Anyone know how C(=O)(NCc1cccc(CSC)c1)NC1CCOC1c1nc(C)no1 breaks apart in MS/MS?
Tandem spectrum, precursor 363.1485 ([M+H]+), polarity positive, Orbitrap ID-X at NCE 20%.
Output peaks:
56.0495|35 "C3H6N+",105.0698|4 "C8H9+",151.0575|21 "C9H11S+",
153.0658|4 "C7H9N2O2+",163.0866|5 "C9H11N2O+",170.0923|100 "C7H12N3O2+",
363.1469|2 "C17H23N4O3S+"
